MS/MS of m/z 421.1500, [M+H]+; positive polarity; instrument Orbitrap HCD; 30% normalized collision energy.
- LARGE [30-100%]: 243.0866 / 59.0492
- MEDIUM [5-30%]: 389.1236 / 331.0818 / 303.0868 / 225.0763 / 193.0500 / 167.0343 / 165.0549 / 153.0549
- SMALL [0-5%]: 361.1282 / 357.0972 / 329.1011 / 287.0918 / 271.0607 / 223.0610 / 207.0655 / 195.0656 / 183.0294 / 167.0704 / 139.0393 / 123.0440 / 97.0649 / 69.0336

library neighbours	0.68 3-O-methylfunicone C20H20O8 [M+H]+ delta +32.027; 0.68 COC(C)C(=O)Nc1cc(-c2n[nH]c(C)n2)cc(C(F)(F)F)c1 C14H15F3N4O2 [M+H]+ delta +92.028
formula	C21H24O9
precursor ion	C21H25O9+
fragments	389.1236 C20H21O8+, 225.0763 C11H13O5+, 59.0492 C3H7O+
class	Carbonyl compounds
smiles	COC(=O)c1cc(OC)cc(OC)c1C(=O)c1coc(CC(C)OC)c(OC)c1=O
